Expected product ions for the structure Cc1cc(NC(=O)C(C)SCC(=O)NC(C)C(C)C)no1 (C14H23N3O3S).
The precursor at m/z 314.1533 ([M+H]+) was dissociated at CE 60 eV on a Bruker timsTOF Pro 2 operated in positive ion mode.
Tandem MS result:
strong (>30%): 73.0111 99.0559
medium (5-30%): 71.0856 84.0446 101.0065 111.0561 118.0327 125.0714 137.0341
weak (<5%): 72.0443 75.0063 82.0529 88.0218 90.0019 109.0400 113.0706
